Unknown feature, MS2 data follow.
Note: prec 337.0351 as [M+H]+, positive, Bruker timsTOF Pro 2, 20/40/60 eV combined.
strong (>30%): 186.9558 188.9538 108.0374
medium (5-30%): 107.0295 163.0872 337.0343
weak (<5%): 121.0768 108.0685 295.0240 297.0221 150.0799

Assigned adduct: [M+H]+. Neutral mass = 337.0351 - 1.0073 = 336.0278 Da.
Allowing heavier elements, C15H14BrFN2O fits at +1.4 ppm (RDBE 9).
Fragment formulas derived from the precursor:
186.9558 C7H5BrF+, loss of C8H10N2O
163.0872 C9H11N2O+, loss of C6H4BrF
108.0374 C7H5F+, loss of C8H10BrN2O
107.0295 C7H4F+, loss of C8H11BrN2O
Compound: C(C)(=O)Nc1cccc(NCc2ccc(F)cc2Br)c1; Formula: C15H14BrFN2O
